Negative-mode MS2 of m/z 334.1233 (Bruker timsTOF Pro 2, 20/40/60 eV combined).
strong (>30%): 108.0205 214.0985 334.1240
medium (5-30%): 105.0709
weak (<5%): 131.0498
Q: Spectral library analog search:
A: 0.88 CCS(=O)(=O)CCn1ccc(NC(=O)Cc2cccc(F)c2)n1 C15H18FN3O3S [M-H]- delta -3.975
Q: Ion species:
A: [M-H]-
Q: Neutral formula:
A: C16H21N3O3S
Q: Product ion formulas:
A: 214.0985 C12H12N3O-; 108.0205 C4H2N3O-; 105.0709 C8H9-
Q: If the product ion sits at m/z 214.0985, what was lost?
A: C4H8O2S
Q: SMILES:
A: CCS(=O)(=O)CCn1cc(NC(=O)Cc2ccccc2C)cn1
Q: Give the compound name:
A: N-{1-[2-(ethanesulfonyl)ethyl]-1H-pyrazol-4-yl}-2-(2-methylphenyl)acetamide
